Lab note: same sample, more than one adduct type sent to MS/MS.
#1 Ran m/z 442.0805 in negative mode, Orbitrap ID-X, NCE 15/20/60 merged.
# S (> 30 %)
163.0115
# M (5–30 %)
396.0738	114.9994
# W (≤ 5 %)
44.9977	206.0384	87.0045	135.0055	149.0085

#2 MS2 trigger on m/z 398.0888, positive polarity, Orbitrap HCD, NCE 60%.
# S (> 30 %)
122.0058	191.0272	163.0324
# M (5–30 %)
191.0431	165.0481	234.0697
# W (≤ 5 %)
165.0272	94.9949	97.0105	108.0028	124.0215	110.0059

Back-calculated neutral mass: 397.0823 from 442.0805 as [M+HCOO]-, 397.0815 from 398.0888 as [M+H]+.
Formula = C16H14F3N5O2S
Fragments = from the [M+HCOO]- precursor, 396.0738 C16H13F3N5O2S-
Smiles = Cn1nc(-c2cccs2)cc1C(=O)NCCn1nc(C(F)(F)F)ccc1=O
